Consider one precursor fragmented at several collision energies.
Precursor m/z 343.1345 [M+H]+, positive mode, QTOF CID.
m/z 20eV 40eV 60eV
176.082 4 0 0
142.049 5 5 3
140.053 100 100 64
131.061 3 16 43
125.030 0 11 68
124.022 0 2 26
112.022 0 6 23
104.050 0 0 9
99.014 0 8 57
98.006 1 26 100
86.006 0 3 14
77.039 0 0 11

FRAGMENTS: 140.053 C7H10NS+; 125.030 C6H7NS+; 124.022 C6H6NS+; 112.022 C5H6NS+; 86.006 C3H4NS+; 77.039 C6H5+
FORMULA: C16H18N6OS
SMILES: c1(CC(=O)NC(C)(CC)c2nccs2)ccc(-n2cnnn2)cc1
